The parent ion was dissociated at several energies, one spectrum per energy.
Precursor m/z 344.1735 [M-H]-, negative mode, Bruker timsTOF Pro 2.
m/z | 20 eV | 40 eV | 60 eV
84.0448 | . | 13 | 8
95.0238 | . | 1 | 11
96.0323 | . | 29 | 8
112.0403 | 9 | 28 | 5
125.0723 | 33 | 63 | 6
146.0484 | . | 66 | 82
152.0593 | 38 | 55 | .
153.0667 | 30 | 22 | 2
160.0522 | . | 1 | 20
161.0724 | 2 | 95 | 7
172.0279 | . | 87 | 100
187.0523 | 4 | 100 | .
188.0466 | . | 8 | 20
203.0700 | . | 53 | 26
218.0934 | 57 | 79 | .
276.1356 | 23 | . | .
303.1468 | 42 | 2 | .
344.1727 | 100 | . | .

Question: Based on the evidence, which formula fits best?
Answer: C17H23N5O3
Question: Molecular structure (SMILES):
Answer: CCc1onc(C)c1NC(=O)C1CC(=O)N(C)C1c1cnn(C)c1C
